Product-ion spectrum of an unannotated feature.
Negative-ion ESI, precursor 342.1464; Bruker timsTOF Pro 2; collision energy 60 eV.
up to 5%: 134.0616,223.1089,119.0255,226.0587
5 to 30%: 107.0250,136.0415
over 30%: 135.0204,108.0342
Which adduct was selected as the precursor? [M-H]-. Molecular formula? C18H21N3O4. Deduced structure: c1ccc(C(N)=O)cc1Oc1ccc(NC(=O)C(CC)OCC)cn1. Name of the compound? 3-{[5-(2-ethoxybutanamido)pyridin-2-yl]oxy}benzamide.
